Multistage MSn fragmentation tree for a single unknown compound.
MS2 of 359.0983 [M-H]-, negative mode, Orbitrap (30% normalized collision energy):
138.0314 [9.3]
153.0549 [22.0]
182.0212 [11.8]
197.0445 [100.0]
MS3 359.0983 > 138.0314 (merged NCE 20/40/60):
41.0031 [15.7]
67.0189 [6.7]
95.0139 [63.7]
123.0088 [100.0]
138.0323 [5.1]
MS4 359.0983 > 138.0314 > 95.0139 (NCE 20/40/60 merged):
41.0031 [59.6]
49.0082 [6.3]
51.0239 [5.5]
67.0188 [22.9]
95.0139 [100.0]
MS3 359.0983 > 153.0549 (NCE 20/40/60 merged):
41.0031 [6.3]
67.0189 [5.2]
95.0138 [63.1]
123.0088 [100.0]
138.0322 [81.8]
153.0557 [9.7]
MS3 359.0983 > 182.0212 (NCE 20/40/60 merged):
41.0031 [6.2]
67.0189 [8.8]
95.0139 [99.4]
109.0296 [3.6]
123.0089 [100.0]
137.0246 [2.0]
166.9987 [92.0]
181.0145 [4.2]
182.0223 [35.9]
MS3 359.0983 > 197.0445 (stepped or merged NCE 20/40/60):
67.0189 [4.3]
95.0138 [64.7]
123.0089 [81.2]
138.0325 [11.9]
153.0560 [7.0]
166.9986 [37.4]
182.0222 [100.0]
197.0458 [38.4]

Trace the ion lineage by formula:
C15H19O10- -(C8H13O7)-> C7H6O3- -(C2H3O)-> C5H3O2-
C15H19O10- -(C7H10O7)-> C8H9O3-
C15H19O10- -(C7H13O5)-> C8H6O5-
C15H19O10- -(C6H10O5)-> C9H9O5-
formula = C15H20O10
smiles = COc1cc(C(=O)O)cc(OC)c1OC1OC(CO)C(O)C(O)C1O
name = Glucosyringic acid
